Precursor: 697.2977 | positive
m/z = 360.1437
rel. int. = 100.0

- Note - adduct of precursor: [2M+Na]+
- Mass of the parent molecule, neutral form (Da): 337.1539
- Predicted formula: C18H19N5O2
- MS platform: Bruker timsTOF Pro 2
- Energy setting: 60 eV
- Collision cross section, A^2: 258.7
